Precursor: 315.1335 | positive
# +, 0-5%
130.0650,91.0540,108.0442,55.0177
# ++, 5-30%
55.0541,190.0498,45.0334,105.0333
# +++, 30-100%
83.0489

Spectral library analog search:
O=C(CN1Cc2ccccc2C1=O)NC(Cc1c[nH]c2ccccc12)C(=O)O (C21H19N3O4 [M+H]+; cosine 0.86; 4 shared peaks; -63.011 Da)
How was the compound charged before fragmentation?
[M+H]+
Candidate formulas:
C12H19ClN6O2 (+1.3 ppm), C17H18N2O4 (-1.4 ppm), C12H27ClN2OS2 (+2.8 ppm), C8H17F3N8S (+4.2 ppm); 23 CHNOPSFCl formulas within 5 ppm
Formula:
C17H18N2O4
Notes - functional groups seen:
amide, benzene ring, piperidine
Which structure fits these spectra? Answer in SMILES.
O=C(c1cc(-c2ccccc2)on1)N1CCC2(CC1)OCCO2
Which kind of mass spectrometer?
Orbitrap ID-X
CE:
NCE 60%
